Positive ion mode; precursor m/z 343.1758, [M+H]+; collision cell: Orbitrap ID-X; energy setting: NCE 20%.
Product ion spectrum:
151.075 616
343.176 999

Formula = C18H22N4O3
Groups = amide; methoxy; benzene ring; pyrrolidine; pyrimidine
Name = N-[(2,5-dimethoxyphenyl)methyl]-2-(pyrrolidin-1-yl)pyrimidine-4-carboxamide
Smiles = COc1ccc(OC)c(CNC(=O)c2ccnc(N3CCCC3)n2)c1
